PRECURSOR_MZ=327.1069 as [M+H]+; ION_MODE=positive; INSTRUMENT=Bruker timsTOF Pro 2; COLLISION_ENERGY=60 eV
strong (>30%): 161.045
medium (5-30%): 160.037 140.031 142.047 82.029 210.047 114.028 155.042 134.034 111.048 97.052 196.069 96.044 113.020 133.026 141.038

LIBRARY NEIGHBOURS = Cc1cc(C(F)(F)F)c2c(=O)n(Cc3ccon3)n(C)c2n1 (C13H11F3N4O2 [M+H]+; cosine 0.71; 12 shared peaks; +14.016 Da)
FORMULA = C14H13F3N4O2
GROUPS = pyridine; pyrazole; trifluoromethyl
SMILES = c1(C)cc(Cn2c(=O)c3c(C(F)(F)F)cc(C)nc3n2C)no1
